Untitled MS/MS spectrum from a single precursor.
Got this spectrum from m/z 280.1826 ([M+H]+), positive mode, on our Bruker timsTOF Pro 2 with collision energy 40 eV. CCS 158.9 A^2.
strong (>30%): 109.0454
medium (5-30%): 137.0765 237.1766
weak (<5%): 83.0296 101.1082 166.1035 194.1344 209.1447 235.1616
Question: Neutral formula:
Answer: C15H22FN3O
Question: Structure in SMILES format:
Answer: C(C)(CN1CCCN(C(N)=O)CC1)c1ccc(F)cc1
